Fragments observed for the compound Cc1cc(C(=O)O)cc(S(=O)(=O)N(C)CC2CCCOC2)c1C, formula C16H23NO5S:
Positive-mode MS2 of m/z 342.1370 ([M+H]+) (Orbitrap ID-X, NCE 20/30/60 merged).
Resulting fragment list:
- intense (>30%): 79.054 [C6H7+] 81.070 [C6H9+] 105.070 [C8H9+] 121.065 [C8H9O+] 133.065 [C9H9O+] 149.060 [C9H9O2+] 151.075 [C9H11O2+] 240.069 [C11H14NO3S+] 324.127 [C16H22NO4S+] 342.137 [C16H24NO5S+]
- moderate (5-30%): 44.050 [C2H6N+] 95.049 [C6H7O+] 103.054 [C8H7+] 110.096 [C7H12N+] 127.099 [C7H13NO+] 167.070 197.027 [C9H9O3S+] 213.022 [C9H9O4S+] 256.064 [C11H14NO4S+]
